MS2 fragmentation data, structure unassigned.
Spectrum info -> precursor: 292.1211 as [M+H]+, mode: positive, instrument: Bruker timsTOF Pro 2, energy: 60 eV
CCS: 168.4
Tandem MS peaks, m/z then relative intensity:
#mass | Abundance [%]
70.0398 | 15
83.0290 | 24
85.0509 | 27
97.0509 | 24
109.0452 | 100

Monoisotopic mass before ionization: 291.1132. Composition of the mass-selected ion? C13H15FN5O2+. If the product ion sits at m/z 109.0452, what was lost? C6H9N5O2. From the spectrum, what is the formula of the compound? C13H14FN5O2. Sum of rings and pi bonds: 9. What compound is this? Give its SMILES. CNC(=O)Cn1cnc(NC(=O)Cc2ccccc2F)n1.
